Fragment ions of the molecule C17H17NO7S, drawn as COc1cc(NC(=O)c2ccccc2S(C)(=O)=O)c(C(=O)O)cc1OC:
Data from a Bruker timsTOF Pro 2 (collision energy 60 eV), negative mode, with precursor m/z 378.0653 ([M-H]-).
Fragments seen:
Tall (30-100%):
122.0250 / 180.9971 [C8H5O3S-]
Medium (5-30%):
63.9628 [O2S-] / 78.9861 [CH3O2S-] / 93.0342 / 94.0302 / 103.9571 / 117.0345 [C8H5O-] / 133.0298 [C8H5O2-] / 135.9986 [C7H4OS-] / 137.0482 [C7H7NO2-] / 163.9941 [C8H4O2S-]
Short (0-5%):
105.0341 [C7H5O-] / 106.9947 [C6H3S-] / 108.0039 [C6H4S-]
Ion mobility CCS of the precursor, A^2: 189.3
